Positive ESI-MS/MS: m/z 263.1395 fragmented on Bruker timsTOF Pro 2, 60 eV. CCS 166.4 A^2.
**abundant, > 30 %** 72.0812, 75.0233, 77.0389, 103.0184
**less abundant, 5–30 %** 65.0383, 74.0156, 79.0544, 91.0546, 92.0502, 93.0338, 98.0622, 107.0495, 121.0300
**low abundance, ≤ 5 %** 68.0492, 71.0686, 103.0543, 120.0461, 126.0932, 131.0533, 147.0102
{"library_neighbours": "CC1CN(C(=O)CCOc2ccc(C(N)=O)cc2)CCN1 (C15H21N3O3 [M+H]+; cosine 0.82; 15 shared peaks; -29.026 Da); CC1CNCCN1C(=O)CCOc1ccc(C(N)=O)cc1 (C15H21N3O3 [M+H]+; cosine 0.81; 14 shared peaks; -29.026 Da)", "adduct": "[M+H]+", "candidate_formulas": "C7H18N8OS (-0.8 ppm), C14H18N2O3 (+1.8 ppm), C9H19ClN6O (+5.1 ppm), C9H18F4N2O2 (+6.8 ppm), C14H21ClF2 (+8.5 ppm); 13 CHNOPSFCl formulas within 10 ppm", "formula": "C14H18N2O3", "smiles": "CN(C(=O)CCOc1ccc(C(N)=O)cc1)C1CC1"}
